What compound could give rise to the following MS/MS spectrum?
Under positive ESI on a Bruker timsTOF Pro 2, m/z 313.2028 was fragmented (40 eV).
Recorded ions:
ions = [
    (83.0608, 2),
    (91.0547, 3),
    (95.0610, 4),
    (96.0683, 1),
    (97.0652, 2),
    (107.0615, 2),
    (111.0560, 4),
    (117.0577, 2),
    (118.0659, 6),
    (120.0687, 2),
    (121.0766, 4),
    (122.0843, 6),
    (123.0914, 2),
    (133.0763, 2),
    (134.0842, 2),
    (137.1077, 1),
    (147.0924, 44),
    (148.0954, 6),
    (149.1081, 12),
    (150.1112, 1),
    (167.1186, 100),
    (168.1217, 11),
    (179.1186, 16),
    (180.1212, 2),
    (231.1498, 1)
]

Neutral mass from [M+H]+: 313.2028 - 1.0073 = 312.1955 Da.
Candidates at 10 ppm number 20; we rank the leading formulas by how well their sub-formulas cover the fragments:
C15H25FN4O2 -2.0 ppm, 93%
C18H24N4O +1.6 ppm, 91%
C16H29N2O2P -3.7 ppm, 90%
Coverage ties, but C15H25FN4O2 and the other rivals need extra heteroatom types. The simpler C18H24N4O is right (+1.6 ppm; RDBE 9).
Which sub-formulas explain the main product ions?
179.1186 C10H15N2O+, loss of C8H10N2
167.1186 C9H15N2O+, loss of C9H10N2
149.1081 C9H13N2+, loss of C9H12N2O
147.0924 C9H11N2+, loss of C9H14N2O
122.0843 C7H10N2+, loss of C11H15N2O
118.0659 C8H8N+, loss of C10H17N3O
111.0560 C5H7N2O+, loss of C13H18N2
Candidate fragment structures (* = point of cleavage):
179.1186 *CC1CCCOC1c1nccn1C
167.1186 *C1CCCOC1c1nccn1C
149.1081 *CNc1cccc(C2CC2)n1
147.0924 *CNc1cccc(C2CC2)n1
The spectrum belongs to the C18H24N4O compound c1cnc(C2OCCCC2CNc2cccc(C3CC3)n2)n1C.
